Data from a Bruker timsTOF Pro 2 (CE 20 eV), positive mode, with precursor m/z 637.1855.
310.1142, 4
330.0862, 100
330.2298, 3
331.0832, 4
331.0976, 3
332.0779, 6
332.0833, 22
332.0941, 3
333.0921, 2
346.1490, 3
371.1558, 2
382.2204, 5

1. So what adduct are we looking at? [2M+Na]+
2. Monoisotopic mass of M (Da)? 307.0975
3. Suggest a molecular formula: C16H18ClNO3
4. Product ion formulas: 330.0862 C16H18ClNNaO3+
